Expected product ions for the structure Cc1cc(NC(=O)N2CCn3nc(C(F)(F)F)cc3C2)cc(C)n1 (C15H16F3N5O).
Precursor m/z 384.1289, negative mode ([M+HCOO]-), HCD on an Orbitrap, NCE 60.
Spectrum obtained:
dominant [> 30 %]: 190.0600 / 148.0256 / 135.0177 | intermediate [5–30 %]: 180.0155 / 149.0334 / 121.0773 / 65.0144 | minor [≤ 5 %]: 188.0449 / 163.0492 / 160.0126 / 129.0272 / 41.9983
